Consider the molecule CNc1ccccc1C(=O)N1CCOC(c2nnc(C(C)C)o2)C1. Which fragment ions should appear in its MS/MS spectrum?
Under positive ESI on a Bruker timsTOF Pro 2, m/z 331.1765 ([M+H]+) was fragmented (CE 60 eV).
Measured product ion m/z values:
strong (>30%): 77.039 79.055 91.055 106.066 116.050 134.061
medium (5-30%): 89.039 105.034 132.045
weak (<5%): 104.050 107.049
